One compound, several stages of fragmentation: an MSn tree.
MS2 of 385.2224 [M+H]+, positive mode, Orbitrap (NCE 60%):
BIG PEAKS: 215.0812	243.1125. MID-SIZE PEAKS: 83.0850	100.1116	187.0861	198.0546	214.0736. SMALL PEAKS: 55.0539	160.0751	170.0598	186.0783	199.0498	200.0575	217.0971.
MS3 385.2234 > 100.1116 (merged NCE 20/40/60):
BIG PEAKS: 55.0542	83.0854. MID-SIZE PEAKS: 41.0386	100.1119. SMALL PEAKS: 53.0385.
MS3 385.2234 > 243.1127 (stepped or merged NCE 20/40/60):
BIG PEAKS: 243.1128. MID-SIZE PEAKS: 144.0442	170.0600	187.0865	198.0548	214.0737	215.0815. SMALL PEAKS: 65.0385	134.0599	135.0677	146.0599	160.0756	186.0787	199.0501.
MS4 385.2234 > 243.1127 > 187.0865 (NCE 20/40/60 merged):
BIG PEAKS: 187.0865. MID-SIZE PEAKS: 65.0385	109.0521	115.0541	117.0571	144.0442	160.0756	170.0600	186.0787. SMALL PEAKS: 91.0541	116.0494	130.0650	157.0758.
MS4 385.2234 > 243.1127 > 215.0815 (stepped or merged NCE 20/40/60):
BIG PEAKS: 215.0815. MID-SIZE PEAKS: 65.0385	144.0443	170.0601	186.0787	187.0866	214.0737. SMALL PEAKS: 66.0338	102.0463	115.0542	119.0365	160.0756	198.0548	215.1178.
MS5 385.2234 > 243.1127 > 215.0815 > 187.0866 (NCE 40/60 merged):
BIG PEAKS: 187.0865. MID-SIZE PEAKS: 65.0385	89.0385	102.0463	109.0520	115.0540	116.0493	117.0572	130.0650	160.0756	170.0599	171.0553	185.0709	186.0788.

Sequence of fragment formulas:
C21H29N4O3+ -(C15H15N3O3)-> C6H14N+
C21H29N4O3+ -(C7H14N2O)-> C14H15N2O2+ -(C3H4O)-> C11H11N2O+
C21H29N4O3+ -(C7H14N2O)-> C14H15N2O2+ -(C2H4)-> C12H11N2O2+ -(CO)-> C11H11N2O+
Formula	C21H28N4O3
Smiles	CCOc1ccc(-c2ccc(=O)n(CCNC(=O)NC3CCCCC3)n2)cc1
